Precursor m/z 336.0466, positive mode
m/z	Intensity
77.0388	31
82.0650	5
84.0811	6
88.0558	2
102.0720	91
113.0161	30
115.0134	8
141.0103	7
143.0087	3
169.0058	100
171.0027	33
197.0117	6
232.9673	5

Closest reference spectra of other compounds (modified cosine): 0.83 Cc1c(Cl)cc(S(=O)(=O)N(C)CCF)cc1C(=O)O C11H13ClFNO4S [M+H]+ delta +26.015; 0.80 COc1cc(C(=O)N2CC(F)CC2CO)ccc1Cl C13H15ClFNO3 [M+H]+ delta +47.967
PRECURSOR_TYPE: [M+H]+
Formula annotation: C13H15ClFNO4S
Major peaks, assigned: 232.9673 C8H6ClO4S+; 141.0103 C7H6ClO+; 102.0720 C5H9FN+; 84.0811 C5H10N+; 77.0388 C6H5+
Q: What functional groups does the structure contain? carboxylic acid, sulfonamide, benzene ring, piperidine, aryl chloride
Structure, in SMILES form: Cc1c(Cl)cc(S(=O)(=O)N2CCCC(F)C2)cc1C(=O)O
MS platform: Bruker timsTOF Pro 2
Which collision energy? 40 eV
CCS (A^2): 170.8
